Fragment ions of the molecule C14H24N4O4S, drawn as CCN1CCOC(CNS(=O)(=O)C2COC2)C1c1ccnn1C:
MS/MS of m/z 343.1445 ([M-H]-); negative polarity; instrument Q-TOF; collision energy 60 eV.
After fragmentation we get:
INTENSE [over 30%] at m/z 63.964	79.982	120.996.
MODERATE [5 to 30%] at m/z 77.965	93.002	105.995	123.056	136.006.
Collision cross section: 178.9
